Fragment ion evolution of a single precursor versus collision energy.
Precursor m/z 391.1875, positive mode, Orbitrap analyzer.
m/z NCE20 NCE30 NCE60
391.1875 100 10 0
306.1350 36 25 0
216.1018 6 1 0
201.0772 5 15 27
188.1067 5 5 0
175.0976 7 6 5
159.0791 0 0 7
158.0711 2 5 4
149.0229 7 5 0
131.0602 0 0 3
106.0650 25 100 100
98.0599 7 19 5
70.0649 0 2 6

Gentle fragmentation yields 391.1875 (C21H23N6O2+) as the main ion, while stronger fragmentation makes 106.0650 (C7H8N+) the main ion.
1. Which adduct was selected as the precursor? [M+H]+
2. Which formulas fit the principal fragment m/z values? 306.1350 C17H16N5O+, 201.0772 C10H9N4O+, 106.0650 C7H8N+, 98.0599 C5H8NO+
3. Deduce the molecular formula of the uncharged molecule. C21H22N6O2
4. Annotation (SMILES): O=C(NCc1ccc(-n2ccnc2)nc1)Nc1ccc(CN2CCCC2=O)cc1
